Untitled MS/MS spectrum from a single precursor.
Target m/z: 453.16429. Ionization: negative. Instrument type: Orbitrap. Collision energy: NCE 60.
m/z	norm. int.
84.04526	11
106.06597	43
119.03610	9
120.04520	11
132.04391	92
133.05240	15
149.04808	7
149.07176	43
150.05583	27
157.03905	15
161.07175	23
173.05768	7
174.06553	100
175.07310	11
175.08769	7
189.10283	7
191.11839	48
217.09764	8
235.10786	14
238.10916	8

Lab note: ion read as [M-H]-, so M = 453.16429 + 1.0073 = 454.1716 Da.
5 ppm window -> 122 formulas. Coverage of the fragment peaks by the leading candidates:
C19H28FN6O2PS -0.1 ppm, 100%
C20H22N8O5 +0.6 ppm, 100%
C18H24F2N8O2S +1.0 ppm, 100%
C15H25F3N8O3S -1.5 ppm, 100%
Candidate C20H22N8O5 preferred (+0.6 ppm, RDBE 14); candidates such as C18H24F2N8O2S achieve the same coverage only with more heteroatom kinds.
So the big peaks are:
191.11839 C11H15N2O-, loss of C9H6N6O4
174.06553 C7H6N6-, loss of C13H15N2O5
161.07175 C9H9N2O-, loss of C11H12N6O4
157.03905 C7H3N5-, loss of C13H18N3O5
150.05583 C8H8NO2-, loss of C12H13N7O3
149.07176 C8H9N2O-, loss of C12H12N6O4
106.06597 C7H8N-, loss of C13H13N7O5
Cleavage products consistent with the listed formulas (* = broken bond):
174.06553 *Cc1cnc2nc(N)nc(N)c2n1
161.07175 *CN(C)c1ccc(C(=O)N*)cc1
149.07176 *NC(=O)c1ccc(N(*)C)cc1
106.06597 *c1ccc(N(*)C)cc1
Record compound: methotrexate [C20H22N8O5] CN(Cc1cnc2nc(N)nc(N)c2n1)c1ccc(C(=O)NC(CCC(=O)O)C(=O)O)cc1
Class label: Amino acids, peptides, and analogues
